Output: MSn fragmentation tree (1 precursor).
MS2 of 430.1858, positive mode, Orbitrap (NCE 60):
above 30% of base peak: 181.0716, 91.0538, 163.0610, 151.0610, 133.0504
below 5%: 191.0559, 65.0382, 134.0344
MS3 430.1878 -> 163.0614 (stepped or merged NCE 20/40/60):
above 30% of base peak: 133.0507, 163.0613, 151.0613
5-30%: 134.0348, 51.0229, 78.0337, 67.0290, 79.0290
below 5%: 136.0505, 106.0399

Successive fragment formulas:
C24H24N5O3+ -(C17H17NO2)-> C7H7N4O+
{"adduct": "[M+H-H2O]+", "formula": "C24H25N5O4", "smiles": "COc1cccc(C(O)CN(Cc2ccccc2)C(=O)Cn2cnc3c(cnn3C)c2=O)c1"}
